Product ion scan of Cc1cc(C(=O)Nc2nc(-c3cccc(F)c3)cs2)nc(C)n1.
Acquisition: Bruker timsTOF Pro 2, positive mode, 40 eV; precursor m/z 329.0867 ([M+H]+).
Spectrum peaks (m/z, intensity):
	301.092, 65%
	274.082, 16%
	243.039, 16%
	221.018, 30%
	219.039, 34%
	109.076, 100%
	108.069, 55%
	107.061, 14%
Collision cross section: 184.2
